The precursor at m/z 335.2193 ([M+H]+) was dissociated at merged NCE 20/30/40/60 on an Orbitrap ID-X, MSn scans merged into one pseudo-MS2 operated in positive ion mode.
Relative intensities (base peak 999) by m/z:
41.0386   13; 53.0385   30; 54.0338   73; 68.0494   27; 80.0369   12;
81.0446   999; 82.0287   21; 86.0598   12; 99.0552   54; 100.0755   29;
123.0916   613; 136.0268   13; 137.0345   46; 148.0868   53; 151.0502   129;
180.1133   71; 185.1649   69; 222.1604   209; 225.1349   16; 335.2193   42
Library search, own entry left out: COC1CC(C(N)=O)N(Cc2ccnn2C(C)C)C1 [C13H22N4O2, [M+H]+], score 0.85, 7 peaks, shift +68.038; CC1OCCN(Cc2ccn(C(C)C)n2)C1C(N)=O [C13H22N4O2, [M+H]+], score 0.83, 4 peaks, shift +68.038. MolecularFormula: C16H26N6O2. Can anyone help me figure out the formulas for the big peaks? 222.1604 C12H20N3O+; 123.0916 C7H11N2+; 81.0446 C4H5N2+. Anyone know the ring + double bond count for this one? 7. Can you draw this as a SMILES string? CCn1c(C2CC(OC)CN2Cc2ccnn2C(C)C)n[nH]c1=O.
